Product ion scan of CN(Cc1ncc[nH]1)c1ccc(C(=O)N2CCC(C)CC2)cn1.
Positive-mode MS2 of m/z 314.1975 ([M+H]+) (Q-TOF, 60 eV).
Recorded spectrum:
strong (>30%): 80.050 81.046 135.056 137.071
medium (5-30%): 68.050 78.035 98.097 106.029 107.061 108.045 149.071
weak (<5%): 109.077 121.041 126.092 134.061 246.160
CCS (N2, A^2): 184.2
